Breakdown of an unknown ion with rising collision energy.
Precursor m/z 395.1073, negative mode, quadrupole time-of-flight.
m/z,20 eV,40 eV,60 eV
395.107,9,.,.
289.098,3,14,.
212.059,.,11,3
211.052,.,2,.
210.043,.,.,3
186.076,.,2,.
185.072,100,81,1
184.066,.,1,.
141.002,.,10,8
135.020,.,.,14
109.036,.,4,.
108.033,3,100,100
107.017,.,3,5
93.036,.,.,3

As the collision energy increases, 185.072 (C11H9N2O-) gives way to 108.033 (C5H4N2O-) as the dominant ion.
Adduct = [M-H]-
Fragments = 289.098 C18H13N2O2-; 212.059 C12H8N2O2-; 185.072 C11H9N2O-; 135.020 C6H3N2O2-; 108.033 C5H4N2O-
Formula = C21H20N2O4S
Smiles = CC(C)S(=O)(=O)c1ccccc1C(=O)Nc1ccc(Oc2ccccc2)cn1
